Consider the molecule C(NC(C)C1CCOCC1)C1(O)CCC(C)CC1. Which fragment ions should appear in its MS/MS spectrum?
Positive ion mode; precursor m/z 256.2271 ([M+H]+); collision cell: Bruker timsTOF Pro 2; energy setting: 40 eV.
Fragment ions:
+++, 30-100%: m/z 67.0544, 95.0858, 109.1016, 126.1283
++, 5-30%: m/z 69.0701, 71.0490, 79.0540, 81.0700, 83.0856, 93.0699, 111.0807, 113.0967, 238.2173
+, 0-5%: m/z 65.0384, 91.0540, 107.0863
